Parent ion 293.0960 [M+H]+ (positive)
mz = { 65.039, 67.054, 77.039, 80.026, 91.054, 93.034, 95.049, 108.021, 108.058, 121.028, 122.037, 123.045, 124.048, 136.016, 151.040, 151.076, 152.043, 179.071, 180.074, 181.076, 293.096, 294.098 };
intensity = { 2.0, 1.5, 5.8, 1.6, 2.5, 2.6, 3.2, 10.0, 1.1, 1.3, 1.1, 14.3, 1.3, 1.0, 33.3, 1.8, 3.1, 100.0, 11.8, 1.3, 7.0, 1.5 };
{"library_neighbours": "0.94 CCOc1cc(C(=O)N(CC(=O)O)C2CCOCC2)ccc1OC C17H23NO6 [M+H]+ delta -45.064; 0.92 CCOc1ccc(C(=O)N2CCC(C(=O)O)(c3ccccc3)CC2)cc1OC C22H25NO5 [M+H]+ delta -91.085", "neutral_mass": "292.0882", "formula": "C14H16N2O3S", "name": "3-ethoxy-4-methoxy-N-(4-methyl-1,3-thiazol-2-yl)benzamide", "smiles": "CCOc1cc(C(=O)Nc2nc(C)cs2)ccc1OC", "instrument": "Bruker timsTOF Pro 2", "collision_energy": "stepped 20/40/60 eV", "ccs": "170.9"}
